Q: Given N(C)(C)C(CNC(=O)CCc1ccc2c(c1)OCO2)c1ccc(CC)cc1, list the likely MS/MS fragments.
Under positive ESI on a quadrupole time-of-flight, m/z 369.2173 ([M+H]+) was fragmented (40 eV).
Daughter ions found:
strong (>30%): 148.113 135.044
medium (5-30%): 131.086 119.073
weak (<5%): 120.081 149.060
CCS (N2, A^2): 189.1
